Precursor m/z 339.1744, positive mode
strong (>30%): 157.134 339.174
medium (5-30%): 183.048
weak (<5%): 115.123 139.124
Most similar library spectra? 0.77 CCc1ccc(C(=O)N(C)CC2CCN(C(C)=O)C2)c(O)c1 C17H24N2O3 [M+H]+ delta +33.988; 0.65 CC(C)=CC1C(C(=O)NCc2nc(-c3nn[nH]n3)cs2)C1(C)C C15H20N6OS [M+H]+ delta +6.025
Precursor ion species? [M+H]+
Candidate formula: C17H26N2O3S
Assign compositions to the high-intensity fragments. 183.048 C9H11O2S+; 157.134 C8H17N2O+
Ring/double-bond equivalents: 6
Enter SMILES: CC(=O)N1CCC(CN(C)C(C)c2ccc(S(C)(=O)=O)cc2)C1
Which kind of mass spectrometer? Bruker timsTOF Pro 2
CE: 20 eV
Collision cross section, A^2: 169.9
